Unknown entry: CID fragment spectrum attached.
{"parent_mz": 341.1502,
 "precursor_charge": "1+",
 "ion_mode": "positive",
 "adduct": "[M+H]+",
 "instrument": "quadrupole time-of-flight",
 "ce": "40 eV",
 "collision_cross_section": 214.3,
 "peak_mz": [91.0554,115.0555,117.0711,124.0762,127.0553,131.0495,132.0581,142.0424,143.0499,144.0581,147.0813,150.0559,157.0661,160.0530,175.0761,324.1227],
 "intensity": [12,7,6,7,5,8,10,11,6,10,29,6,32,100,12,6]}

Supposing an [M+H]+ ion, M works out to 341.1502 - 1.0073 = 340.1429 Da.
My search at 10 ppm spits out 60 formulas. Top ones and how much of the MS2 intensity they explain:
C12H20N8O2S -0.2 ppm, 100%
C19H20N2O4 +1.8 ppm, 100%
C14H21ClN6O2 +4.3 ppm, 100%
Fragment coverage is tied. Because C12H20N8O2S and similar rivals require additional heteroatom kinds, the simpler C19H20N2O4 is chosen (+1.8 ppm; RDBE 11).
Diagnostic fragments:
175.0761 C11H11O2+, loss of C8H10N2O2
160.0530 C10H8O2+, loss of C9H13N2O2
157.0661 C11H9O+, loss of C8H12N2O3
147.0813 C10H11O+, loss of C9H10N2O3
142.0424 C10H6O+, loss of C9H15N2O3
132.0581 C9H8O+, loss of C10H13N2O3
91.0554 C7H7+, loss of C12H14N2O4; benzyl/tropylium
What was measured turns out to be COc1ccc(C2CC2C(=O)Nc2cc(C(N)=O)ccc2OC)cc1, i.e. C19H20N2O4.
